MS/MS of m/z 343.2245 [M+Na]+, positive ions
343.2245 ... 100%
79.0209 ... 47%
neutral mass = 320.2351
formula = C20H32O3
instrument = Orbitrap ID-X
collision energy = NCE 45
